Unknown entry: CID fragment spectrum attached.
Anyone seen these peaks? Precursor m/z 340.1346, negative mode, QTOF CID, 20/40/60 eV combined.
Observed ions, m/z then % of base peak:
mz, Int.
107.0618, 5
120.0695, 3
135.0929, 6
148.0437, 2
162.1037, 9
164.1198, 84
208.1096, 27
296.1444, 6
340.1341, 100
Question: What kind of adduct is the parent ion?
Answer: [M-H]-
Question: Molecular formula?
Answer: C15H23N3O4S
Question: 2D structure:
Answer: [nH]1c(C2CCN(S(=O)(=O)CC3CCC3)CC2)nc(C)c1C(=O)O
